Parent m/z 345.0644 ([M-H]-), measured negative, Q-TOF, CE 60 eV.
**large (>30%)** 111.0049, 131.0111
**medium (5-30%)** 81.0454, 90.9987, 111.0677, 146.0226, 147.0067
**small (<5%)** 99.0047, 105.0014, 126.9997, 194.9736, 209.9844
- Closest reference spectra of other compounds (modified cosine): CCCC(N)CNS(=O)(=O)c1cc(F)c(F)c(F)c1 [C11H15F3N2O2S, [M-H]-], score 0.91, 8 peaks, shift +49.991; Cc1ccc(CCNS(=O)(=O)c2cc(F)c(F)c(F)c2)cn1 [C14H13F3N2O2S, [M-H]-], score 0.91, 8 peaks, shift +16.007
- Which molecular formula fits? C13H13F3N4O2S
- Assign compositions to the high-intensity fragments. 131.0111 C6H2F3-, 111.0677 C4H7N4-, 111.0049 C6HF2-
- RDBE: 8
- Can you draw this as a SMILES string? Cc1nnc(CNS(=O)(=O)c2cc(F)c(F)c(F)c2)n1C1CC1
